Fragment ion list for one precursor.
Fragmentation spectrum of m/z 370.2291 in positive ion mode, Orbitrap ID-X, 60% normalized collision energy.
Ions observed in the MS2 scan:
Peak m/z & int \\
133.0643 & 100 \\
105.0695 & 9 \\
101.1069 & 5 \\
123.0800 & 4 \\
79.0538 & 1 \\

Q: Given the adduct [M+H]+, what is the neutral mass? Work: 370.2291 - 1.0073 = 369.2218 Da.
formula_candidates=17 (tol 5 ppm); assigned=C22H28FN3O; error=+0.5 ppm; rdbe=10
Formulas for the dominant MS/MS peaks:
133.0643 C9H9O+, loss of C13H20FN3
105.0695 C8H9+, loss of C14H20FN3O
101.1069 C5H13N2+, loss of C17H16FNO
Matched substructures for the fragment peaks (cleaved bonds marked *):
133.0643 *C(=O)c1ccc(C)c(C)c1
105.0695 *c1ccc(C)c(C)c1
101.1069 *N1CCN(C)CC1
Verdict: c1(C(=O)NCC(c2ccc(F)cc2)N2CCN(C)CC2)ccc(C)c(C)c1 (formula C22H28FN3O).
